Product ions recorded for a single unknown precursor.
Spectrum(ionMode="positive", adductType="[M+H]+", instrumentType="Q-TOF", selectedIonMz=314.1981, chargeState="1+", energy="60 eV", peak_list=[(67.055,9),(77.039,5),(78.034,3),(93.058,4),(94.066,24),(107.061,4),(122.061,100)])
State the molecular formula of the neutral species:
C17H23N5O
Inferred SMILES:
Cc1ccc(C(=O)N2CCC(N(C)Cc3ncccn3)C2)n1C
